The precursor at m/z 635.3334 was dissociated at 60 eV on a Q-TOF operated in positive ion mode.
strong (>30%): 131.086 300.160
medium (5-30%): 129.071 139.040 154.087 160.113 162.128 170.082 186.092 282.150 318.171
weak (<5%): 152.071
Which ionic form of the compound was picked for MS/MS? [2M+H]+
Molecular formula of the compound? C18H23NO4
Annotate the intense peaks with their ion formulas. 318.171 C18H24NO4+; 300.160 C18H22NO3+; 160.113 C11H14N+; 131.086 C10H11+; 129.071 C10H9+
Can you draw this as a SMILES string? CN(CC1CCc2ccccc21)C(=O)C1=CC(O)C(O)C(O)C1
